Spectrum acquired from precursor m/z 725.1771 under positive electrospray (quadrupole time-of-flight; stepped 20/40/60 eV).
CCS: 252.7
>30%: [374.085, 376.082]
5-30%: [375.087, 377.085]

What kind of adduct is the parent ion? [2M+Na]+. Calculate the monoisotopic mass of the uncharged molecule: 351.0950. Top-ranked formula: C17H16ClF2N3O.
